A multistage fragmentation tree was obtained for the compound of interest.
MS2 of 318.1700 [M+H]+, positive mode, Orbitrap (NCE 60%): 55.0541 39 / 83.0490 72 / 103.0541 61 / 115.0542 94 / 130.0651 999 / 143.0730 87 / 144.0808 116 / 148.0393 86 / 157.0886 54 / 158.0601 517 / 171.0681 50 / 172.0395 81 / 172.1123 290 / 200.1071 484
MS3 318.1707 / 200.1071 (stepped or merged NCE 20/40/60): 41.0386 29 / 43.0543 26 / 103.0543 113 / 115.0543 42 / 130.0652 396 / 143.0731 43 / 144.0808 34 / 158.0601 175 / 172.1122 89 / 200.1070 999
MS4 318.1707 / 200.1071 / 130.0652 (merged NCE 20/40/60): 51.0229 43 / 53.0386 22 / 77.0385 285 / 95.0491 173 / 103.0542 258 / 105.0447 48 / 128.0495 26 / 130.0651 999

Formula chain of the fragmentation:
C18H24NO4+, minus C5H10O3 gives C13H14NO+, minus C4H6O gives C9H8N+
1. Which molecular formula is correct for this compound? C18H23NO4
2. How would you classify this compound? Indoles and derivatives
3. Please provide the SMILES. CCCN1C(=O)C(O)(C2COC(C)(C)CC2=O)c2ccccc21
4. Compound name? 3-(6,6-dimethyl-4-oxotetrahydro-2H-pyran-3-yl)-3-hydroxy-1-propyl-1,3-dihydro-2H-indol-2-one
